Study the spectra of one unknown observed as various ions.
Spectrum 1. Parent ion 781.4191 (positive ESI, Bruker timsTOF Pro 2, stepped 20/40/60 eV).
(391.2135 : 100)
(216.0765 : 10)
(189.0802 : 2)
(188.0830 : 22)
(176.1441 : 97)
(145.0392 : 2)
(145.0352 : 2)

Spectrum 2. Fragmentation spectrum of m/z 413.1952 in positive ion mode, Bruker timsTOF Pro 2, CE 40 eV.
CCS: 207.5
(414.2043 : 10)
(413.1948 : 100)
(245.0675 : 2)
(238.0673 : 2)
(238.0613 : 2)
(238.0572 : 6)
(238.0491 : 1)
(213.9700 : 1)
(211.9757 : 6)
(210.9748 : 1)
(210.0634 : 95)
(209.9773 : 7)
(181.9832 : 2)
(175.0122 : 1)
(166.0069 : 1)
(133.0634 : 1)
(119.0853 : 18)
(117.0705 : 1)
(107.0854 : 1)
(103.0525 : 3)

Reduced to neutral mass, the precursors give 390.2059 from 781.4191 as [2M+H]+, 390.2060 from 413.1952 as [M+Na]+.
1. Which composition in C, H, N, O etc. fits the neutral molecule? C23H26N4O2
2. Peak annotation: from the [2M+H]+ precursor, 391.2135 C23H27N4O2+, 216.0765 C11H10N3O2+, 188.0830 C10H10N3O+, 176.1441 C12H18N+
3. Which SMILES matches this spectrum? c1ccc2c(C(=O)NC(C)C(=O)N3CC(c4ccccc4)C(C)(C)C3)[nH]nc2c1
